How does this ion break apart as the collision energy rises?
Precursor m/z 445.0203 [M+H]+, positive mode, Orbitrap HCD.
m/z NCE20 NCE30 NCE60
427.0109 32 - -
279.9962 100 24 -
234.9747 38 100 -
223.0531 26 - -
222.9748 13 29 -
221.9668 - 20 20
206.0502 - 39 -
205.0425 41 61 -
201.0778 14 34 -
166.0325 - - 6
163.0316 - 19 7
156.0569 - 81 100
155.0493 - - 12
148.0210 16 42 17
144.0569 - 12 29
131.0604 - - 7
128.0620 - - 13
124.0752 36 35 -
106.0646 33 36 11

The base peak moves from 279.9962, C12H11BrNO2+, at the lowest energy to 156.0569, C11H8O+, at the highest.
1. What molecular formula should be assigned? C20H17BrN2O3S
2. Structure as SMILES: O=C(COc1ccc2ccccc2c1Br)NC(=S)Nc1cccc(CO)c1
